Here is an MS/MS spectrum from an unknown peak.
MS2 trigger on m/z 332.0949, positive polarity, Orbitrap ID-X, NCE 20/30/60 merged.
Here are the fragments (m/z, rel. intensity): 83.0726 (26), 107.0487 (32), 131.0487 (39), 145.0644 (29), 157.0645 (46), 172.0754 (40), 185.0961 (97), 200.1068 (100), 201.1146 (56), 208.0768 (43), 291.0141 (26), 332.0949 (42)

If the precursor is [M+H]+, then M = 332.0949 - 1.0073 = 331.0876 Da.
Of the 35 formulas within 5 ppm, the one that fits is C17H17NO4S (-0.6 ppm, RDBE 10).
Observed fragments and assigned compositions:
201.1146 C13H15NO+, loss of C4H3O3S
200.1068 C13H14NO+, loss of C4H4O3S
185.0961 C13H13O+, loss of C4H5NO3S
172.0754 C11H10NO+, loss of C6H8O3S
157.0645 C11H9O+, loss of C6H9NO3S
131.0487 C9H7O+, loss of C8H11NO3S
107.0487 C7H7O+, loss of C10H11NO3S
The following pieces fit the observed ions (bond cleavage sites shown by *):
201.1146 *N1CCCC2(C=Cc3ccccc3O2)C1
200.1068 *N1CCCC2(C=Cc3ccccc3O2)C1
185.0961 *CCCC1(C*)C=Cc2ccccc2O1
131.0487 *C1(*)C=Cc2ccccc2O1
Final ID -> O=S(=O)(c1ccoc1)N1CCCC2(C=Cc3ccccc3O2)C1 | C17H17NO4S
